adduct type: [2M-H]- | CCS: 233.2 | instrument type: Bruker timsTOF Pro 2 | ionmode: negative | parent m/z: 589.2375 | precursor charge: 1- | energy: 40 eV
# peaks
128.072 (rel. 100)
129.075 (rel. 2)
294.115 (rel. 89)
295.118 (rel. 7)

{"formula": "C15H18FNO4", "fragments": "294.115 C15H17FNO4-, 128.072 C6H10NO2-", "smiles": "O=C(O)C1(NC(=O)Cc2ccc(OC)c(F)c2)CCCC1"}
